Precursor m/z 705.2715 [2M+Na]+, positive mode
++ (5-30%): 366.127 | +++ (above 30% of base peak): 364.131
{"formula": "C15H23N3O4S", "instrument": "Bruker timsTOF Pro 2", "collision_energy": "20 eV", "ccs": "248.2"}
